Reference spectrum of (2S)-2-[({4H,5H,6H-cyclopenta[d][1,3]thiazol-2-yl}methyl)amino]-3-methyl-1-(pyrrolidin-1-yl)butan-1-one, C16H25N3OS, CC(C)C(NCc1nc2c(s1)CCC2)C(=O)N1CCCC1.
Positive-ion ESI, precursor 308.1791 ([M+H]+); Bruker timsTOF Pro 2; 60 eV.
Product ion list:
mz:77.0394 i:3
mz:84.0812 i:3 ion:C5H10N+
mz:94.0656 i:7 ion:C6H8N+
mz:97.0114 i:46
mz:98.0066 i:6 ion:C4H4NS+
mz:105.0582 i:3 ion:C7H7N+
mz:111.0267 i:10
mz:138.0377 i:100 ion:C7H8NS+
